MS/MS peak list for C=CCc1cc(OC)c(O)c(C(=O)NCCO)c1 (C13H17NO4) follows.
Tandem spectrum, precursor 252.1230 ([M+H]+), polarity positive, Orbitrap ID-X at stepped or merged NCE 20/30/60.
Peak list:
Tall, above 30% of base peak:
191.070 [C11H11O3+]
Medium, 5-30%:
79.054 [C6H7+], 91.054 [C7H7+], 103.054 [C8H7+], 120.057 [C8H8O+]
Short, below 5%:
105.070 [C8H9+], 148.052 [C9H8O2+], 252.124 [C13H18NO4+]
